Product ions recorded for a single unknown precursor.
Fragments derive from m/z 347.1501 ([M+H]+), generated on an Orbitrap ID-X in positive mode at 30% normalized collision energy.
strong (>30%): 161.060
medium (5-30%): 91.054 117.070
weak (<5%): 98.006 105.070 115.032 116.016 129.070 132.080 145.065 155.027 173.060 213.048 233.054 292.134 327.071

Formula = C20H18N4O2
Smiles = Cc1ccc2c(Cn3nnnc3CCc3ccccc3)cc(=O)oc2c1
